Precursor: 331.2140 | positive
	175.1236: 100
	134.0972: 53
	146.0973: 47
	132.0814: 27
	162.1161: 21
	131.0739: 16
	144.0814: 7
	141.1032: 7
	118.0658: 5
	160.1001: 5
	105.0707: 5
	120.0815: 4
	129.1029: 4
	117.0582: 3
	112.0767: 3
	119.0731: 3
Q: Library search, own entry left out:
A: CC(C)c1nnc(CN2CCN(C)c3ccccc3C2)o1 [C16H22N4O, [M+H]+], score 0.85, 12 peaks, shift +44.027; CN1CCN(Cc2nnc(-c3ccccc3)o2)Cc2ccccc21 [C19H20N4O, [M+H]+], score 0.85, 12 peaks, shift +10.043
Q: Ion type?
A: [M+H]+
Q: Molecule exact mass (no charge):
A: 330.2056
Q: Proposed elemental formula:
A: C18H26N4O2
Q: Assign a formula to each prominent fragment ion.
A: 175.1236 C11H15N2+; 162.1161 C10H14N2+; 146.0973 C10H12N+; 134.0972 C9H12N+; 132.0814 C9H10N+
Q: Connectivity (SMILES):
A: C1(C(N)=O)CCCN(C(=O)CN2CCN(C)c3ccccc3C2)C1
Q: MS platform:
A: Bruker timsTOF Pro 2
Q: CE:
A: 40 eV
Q: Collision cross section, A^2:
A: 179.4
